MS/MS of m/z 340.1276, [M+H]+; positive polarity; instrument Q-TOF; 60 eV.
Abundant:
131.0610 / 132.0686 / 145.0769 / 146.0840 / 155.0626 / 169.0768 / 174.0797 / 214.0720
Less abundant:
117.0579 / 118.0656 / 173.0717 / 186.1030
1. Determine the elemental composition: C16H16F3N3O2
2. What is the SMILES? Cc1nc(C)c(C(=O)N2CCN(CC(F)(F)F)c3ccccc32)o1
